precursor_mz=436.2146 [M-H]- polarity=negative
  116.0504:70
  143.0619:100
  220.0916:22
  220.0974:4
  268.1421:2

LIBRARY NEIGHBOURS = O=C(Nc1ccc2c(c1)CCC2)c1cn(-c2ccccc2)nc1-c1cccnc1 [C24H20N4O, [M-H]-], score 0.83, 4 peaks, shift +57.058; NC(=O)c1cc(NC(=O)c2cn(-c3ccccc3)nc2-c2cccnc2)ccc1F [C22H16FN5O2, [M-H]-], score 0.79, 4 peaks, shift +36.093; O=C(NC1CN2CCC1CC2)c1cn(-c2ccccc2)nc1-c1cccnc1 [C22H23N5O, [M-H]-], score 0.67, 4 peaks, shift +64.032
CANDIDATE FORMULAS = C19H29ClFN9 (+0.1 ppm), C27H27N5O (+0.7 ppm), C25H32N3O2P (-3.1 ppm), C18H36Cl2F3N3O (+7.1 ppm), C15H33F2N3O9 (+7.8 ppm); 100 CHNOPSFCl formulas within 10 ppm
FORMULA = C27H27N5O
SMILES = O=C(NC1CCN(Cc2ccccc2)CC1)c1cn(-c2ccccc2)nc1-c1cccnc1
INSTRUMENT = Bruker timsTOF Pro 2
COLLISION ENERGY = 60 eV
CCS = 223.3
